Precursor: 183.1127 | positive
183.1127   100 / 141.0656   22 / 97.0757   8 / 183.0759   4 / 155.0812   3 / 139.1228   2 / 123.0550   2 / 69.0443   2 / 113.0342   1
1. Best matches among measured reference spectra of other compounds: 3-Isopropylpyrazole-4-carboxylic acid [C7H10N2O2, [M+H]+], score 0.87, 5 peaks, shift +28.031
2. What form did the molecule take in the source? [M+H]+
3. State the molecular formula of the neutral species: C9H14N2O2
4. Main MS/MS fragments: 155.0812 C7H11N2O2+; 141.0656 C6H9N2O2+; 97.0757 C5H9N2+
5. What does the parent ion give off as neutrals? C2H4 (ethylene) to 155.0812; C3H6 (propene) to 141.0656
6. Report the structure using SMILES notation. CCn1cc(C(=O)O)c(C(C)C)n1
7. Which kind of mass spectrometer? Orbitrap ID-X
8. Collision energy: NCE 20
